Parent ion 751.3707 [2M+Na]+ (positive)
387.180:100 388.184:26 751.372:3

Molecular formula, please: C21H24N4O2. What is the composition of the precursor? C42H48N8NaO4+. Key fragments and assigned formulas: 387.180 C21H24N4NaO2+. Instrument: Bruker timsTOF Pro 2. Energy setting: 20 eV. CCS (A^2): 285.8.
